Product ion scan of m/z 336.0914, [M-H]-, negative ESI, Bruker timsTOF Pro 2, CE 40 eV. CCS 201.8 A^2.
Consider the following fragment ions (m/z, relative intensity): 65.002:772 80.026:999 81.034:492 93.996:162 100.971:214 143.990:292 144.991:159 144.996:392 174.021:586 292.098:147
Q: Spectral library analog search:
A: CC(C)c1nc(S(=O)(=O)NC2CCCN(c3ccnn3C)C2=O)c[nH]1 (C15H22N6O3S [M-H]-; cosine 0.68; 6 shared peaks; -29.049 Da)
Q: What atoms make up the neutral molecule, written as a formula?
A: C16H19NO5S
Q: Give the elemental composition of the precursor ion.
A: C16H18NO5S-
Q: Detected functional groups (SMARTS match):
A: carboxylic acid, sulfonamide, benzene ring, furan
Q: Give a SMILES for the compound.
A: Cc1ccccc1C(C)N(C)S(=O)(=O)c1cc(C(=O)O)oc1C
